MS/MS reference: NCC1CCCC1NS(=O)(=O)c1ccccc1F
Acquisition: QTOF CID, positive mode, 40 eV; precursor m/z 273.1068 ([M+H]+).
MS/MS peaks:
m/z 74.016  35, 75.024  60, 77.039  66, 79.055  322, 81.071  622 <C6H9+>, 83.031  21, 95.030  1000 <C6H4F+>, 96.082  39 <C6H10N+>, 98.097  74 <C6H12N+>, 111.025  132, 123.037  180, 142.996  77 <C6H4FOS+>, 158.992  925 <C6H4FO2S+>, 176.018  25 <C6H7FNO2S+>, 214.034  22 <C9H9FNO2S+>.
CCS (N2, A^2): 160.1
